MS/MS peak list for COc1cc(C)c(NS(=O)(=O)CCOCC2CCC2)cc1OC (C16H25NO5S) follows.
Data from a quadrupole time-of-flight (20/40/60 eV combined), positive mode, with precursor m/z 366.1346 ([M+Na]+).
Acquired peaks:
|| m/z || Intensity ||
|| 366.1346 || 1.000 ||
|| 166.0865 || 0.751 ||
|| 122.0602 || 0.357 ||
|| 189.0767 || 0.104 ||
|| 302.1705 || 0.059 ||
|| 151.0627 || 0.043 ||
